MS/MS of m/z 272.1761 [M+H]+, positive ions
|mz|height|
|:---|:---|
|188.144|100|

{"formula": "C16H21N3O", "rdbe": "8", "groups": "tertiary amine, benzene ring, piperidine", "smiles": "Cc1nnc(CN2CCC(Cc3ccccc3)CC2)o1", "instrument": "Bruker timsTOF Pro 2", "collision_energy": "20 eV", "ccs": "170.0"}
